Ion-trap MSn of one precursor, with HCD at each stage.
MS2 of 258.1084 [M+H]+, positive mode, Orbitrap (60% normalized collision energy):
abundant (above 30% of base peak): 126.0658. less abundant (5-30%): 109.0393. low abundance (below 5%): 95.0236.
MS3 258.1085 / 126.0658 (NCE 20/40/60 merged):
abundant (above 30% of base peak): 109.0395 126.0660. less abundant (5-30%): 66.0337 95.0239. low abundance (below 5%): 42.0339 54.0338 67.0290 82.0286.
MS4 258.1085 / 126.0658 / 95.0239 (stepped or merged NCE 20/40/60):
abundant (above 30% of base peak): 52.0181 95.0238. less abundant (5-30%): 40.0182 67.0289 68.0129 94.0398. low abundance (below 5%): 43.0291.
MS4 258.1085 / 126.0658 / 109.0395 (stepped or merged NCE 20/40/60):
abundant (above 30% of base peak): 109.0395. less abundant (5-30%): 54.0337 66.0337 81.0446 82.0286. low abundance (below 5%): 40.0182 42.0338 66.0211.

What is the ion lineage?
C10H16N3O5+, minus C5H8O4 gives C5H8N3O+, minus CH5N gives C4H3N2O+
C10H16N3O5+, minus C5H8O4 gives C5H8N3O+, minus H3N gives C5H5N2O+
Anyone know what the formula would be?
C10H15N3O5
Classify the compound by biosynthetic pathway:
Carbohydrates > Nucleosides > Pyrimidine nucleos(t)ides
Structure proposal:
Cn1c(=N)ccn(C2OC(CO)C(O)C2O)c1=O
Structure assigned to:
3-Methylcytidine
It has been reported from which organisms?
Geodia barretti
